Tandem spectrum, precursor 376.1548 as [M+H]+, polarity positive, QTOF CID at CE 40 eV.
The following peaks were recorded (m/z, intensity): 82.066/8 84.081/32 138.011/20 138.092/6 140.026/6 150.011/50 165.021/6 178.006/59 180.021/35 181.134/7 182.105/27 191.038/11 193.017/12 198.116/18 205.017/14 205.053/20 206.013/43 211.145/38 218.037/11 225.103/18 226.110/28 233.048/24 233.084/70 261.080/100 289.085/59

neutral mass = 375.1462
formula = C18H22ClN5O2
fragments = 289.085 C14H14ClN4O+, 206.013 C9H5ClN3O+, 181.134 C10H17N2O+, 84.081 C5H10N+, 82.066 C5H8N+
diagnostic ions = 84.081 = tetrahydropyridinium (piperidine type)
groups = amide, benzene ring, piperidine, aryl chloride
smiles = CCNC(=O)CC1CCCCN1C(=O)c1cn(-c2cccc(Cl)c2)nn1
